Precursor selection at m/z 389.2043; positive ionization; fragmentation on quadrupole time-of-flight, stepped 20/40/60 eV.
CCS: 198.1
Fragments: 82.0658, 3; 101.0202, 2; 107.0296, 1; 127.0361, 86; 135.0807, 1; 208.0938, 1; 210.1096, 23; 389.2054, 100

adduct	[M+H]+
formula	C22H26F2N2O2
groups	amide, tertiary amine, benzene ring, piperidine, aryl fluoride
smiles	CCc1ccc(OCC(=O)NC2CCN(Cc3ccc(F)c(F)c3)CC2)cc1
